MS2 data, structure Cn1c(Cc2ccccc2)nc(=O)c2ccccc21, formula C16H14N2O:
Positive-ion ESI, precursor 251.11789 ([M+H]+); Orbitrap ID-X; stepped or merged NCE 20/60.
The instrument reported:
• 91.05400:8% = C7H7+
• 104.04923:5%
• 106.06494:2%
• 118.06496:2%
• 133.07578:2% = C8H9N2+
• 146.05985:9%
• 148.07547:5%
• 193.08860:5%
• 208.09967:3% = C14H12N2+
• 235.08676:16% = C15H11N2O+
• 251.11775:100% = C16H15N2O+
